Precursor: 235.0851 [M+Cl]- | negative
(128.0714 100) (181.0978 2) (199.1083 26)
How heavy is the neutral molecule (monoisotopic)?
200.1161
Candidate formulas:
C9H16N2O3 (-2.0 ppm)
Write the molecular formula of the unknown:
C9H16N2O3
Which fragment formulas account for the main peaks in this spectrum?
199.1083 C9H15N2O3-; 128.0714 C6H10NO2-
Groups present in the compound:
carboxylic acid, urea
Annotation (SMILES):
C(C)NC(=O)NC1(C(=O)O)CCCC1
Instrument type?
Orbitrap ID-X, MSn scans merged into one pseudo-MS2
Energy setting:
stepped or merged NCE 15/20/40/60
